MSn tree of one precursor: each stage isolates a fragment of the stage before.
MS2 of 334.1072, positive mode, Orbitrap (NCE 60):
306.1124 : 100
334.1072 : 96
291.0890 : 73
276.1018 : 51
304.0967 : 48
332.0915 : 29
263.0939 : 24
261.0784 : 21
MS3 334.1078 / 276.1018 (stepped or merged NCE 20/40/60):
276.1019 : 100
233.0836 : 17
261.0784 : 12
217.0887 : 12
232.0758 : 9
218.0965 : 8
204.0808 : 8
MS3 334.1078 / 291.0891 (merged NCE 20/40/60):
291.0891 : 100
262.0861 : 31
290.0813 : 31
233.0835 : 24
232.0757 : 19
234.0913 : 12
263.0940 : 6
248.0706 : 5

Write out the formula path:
C20H16NO4+, minus C2H2O2 gives C18H14NO2+
C20H16NO4+, minus C2H3O gives C18H13NO3+
Precursor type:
[M]+
What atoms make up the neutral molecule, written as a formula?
C20H16NO4+
Top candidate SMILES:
Cc1c2[n+](cc3c4c(ccc13)OCO4)CCc1cc3c(cc1-2)OCO3
Assigned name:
Corysamine
Literature-reported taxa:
Stylophorum lasiocarpum, Stylophorum diphyllum, among others
